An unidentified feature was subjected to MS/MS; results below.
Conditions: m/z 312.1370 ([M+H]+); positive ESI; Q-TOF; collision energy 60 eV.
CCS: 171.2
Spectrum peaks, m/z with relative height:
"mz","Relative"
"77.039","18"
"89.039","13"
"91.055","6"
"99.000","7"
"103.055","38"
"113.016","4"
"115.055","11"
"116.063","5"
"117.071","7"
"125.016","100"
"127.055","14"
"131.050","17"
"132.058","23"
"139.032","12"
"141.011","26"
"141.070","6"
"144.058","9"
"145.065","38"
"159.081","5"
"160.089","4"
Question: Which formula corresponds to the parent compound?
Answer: C16H22ClNO3
Question: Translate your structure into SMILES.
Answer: OCC1CC(O)CN1Cc1cc(Cl)ccc1OCC1CC1
